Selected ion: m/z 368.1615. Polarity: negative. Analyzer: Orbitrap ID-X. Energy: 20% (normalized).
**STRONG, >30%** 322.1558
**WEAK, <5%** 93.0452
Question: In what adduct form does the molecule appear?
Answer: [M+HCOO]-
Question: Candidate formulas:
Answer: C19H21N3O2 (-0.2 ppm), C10H23FN7O2P (-0.6 ppm), C12H21N9S (-2.4 ppm), C13H27Cl2N5 (-3.3 ppm); 14 CHNOPSFCl formulas within 5 ppm
Question: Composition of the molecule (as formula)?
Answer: C19H21N3O2
Question: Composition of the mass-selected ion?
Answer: C20H22N3O4-
Question: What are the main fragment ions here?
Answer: 322.1558 C19H20N3O2-
Question: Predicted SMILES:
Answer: Cc1ccc(C(=O)N2CCCC(C(=O)Nc3ccncc3)C2)cc1
